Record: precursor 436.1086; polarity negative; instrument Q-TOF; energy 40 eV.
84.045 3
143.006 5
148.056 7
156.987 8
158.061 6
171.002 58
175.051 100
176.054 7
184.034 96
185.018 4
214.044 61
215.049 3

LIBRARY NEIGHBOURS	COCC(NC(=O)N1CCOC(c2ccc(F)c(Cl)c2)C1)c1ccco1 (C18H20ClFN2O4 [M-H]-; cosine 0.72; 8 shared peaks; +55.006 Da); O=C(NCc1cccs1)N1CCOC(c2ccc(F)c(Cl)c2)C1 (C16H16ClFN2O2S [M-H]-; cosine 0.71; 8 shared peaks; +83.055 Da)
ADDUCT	[M+HCOO]-
CANDIDATE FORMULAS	C19H19ClFN3O3 (+1.3 ppm), C17H15F2N5O4 (+3.0 ppm), C13H22N5O5PS (+6.3 ppm); 141 CHNOPSFCl formulas within 10 ppm
FORMULA	C19H19ClFN3O3
SMILES	NC(=O)c1ccc(CNC(=O)N2CCOC(c3ccc(F)c(Cl)c3)C2)cc1
